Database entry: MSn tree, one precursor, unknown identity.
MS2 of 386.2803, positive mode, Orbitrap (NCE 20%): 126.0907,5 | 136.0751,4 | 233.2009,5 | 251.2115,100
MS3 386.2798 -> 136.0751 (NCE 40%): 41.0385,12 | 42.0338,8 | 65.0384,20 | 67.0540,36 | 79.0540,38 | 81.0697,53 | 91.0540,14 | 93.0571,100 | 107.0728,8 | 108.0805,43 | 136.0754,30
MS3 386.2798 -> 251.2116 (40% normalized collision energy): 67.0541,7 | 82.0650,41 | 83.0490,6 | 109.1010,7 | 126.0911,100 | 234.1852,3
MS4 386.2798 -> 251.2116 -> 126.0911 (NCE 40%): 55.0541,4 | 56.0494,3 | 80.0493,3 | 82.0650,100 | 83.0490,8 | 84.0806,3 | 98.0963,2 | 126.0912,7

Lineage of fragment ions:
C23H36N3O2+ -(C15H26N2O)-> C8H10NO+
C23H36N3O2+ -(C8H9NO)-> C15H27N2O+ -(C8H15N)-> C7H12NO+
- Ionization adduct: [M+H]+
- Formula: C23H35N3O2
- Can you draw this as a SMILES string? Cc1[nH]c(C(=O)N2CCC(CC(=O)NCCC3=CCCCC3)CC2)c(C)c1C
- Proposed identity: N-[2-(CYCLOHEX-1-EN-1-YL)ETHYL]-2-[1-(3,4,5-TRIMETHYL-1H-PYRROLE-2-CARBONYL)PIPERIDIN-4-YL]ACETAMIDE
